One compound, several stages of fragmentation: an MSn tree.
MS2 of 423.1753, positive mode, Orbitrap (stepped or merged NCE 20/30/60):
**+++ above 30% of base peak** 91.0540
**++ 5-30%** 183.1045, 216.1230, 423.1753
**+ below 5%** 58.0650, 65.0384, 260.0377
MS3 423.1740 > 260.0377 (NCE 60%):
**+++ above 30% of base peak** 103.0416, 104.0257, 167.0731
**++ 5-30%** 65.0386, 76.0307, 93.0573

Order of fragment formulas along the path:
C24H27N2O3S+ -(C11H17N)-> C13H10NO3S+
Q: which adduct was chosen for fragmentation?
[M+H]+
Which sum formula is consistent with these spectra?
C24H26N2O3S
Any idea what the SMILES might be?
CCCCN(Cc1ccccc1)C(=O)c1ccc(S(=O)(=O)Nc2ccccc2)cc1
